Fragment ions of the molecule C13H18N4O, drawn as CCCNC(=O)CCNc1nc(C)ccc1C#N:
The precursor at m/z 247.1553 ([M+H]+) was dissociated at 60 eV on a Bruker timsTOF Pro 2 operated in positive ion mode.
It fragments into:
short [up to 5%]: m/z 63.023; 65.039; 72.046; 80.051; 93.045; 103.030
medium [5 to 30%]: m/z 92.050; 119.061; 134.072; 146.072
tall [over 30%]: m/z 90.034; 117.045
